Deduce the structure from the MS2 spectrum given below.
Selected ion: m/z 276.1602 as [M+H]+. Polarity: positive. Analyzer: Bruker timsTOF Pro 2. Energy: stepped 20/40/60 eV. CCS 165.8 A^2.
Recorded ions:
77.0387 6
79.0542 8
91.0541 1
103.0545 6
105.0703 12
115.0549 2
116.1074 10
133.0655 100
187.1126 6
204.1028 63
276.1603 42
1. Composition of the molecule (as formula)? C16H21NO3
2. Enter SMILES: CC1(C)COCCN1C(=O)Cc1ccc2c(c1)CCO2
